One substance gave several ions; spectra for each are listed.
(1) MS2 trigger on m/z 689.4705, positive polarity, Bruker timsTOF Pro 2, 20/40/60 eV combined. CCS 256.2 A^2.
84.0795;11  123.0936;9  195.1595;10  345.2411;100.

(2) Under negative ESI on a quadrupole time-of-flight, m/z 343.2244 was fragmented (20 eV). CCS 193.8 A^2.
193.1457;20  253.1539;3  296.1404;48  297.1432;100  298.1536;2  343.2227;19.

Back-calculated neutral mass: 344.2316 from 689.4705 as [2M+H]+; 344.2317 from 343.2244 as [M-H]-.
Question: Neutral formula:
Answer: C18H28N6O
Question: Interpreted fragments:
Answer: from the [2M+H]+ precursor, 345.2411 C18H29N6O+, 195.1595 C10H19N4+, 123.0936 C7H11N2+, 84.0795 C5H10N+
Question: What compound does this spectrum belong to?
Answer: 1-{2-[5-(propan-2-yl)-1H-1,2,4-triazol-3-yl]piperidin-1-yl}-2-(1,3,5-trimethyl-1H-pyrazol-4-yl)ethan-1-one
Question: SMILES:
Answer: Cc1nn(C)c(C)c1CC(=O)N1CCCCC1c1n[nH]c(C(C)C)n1
